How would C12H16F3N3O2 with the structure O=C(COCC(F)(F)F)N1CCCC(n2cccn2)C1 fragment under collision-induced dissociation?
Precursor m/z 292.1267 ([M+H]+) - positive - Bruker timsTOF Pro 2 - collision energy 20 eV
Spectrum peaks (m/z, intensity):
(224.090 100) C9H13F3NO2+ / (292.127 81) C12H17F3N3O2+ / (196.095 16) C8H13F3NO+ / (84.081 8) C5H10N+
Collision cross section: 155.0
